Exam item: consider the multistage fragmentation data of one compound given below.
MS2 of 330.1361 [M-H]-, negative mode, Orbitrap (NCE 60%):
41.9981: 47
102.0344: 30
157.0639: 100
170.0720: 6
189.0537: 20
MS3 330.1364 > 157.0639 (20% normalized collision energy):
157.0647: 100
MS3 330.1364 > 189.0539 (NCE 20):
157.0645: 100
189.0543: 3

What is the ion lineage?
C19H16N5O- -(C10H9N2O)-> C9H7N3-
1. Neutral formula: C19H17N5O
2. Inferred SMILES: Cn1c(CCNC(=O)c2cccc(C#N)c2)nnc1-c1ccccc1
